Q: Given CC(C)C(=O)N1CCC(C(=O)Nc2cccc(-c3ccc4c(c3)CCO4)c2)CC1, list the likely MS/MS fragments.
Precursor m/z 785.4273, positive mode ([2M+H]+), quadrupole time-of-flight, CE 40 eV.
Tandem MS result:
(112.0763) 82
(182.1180) 64
(323.1763) 46
(393.2172) 1000
CCS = 278.4
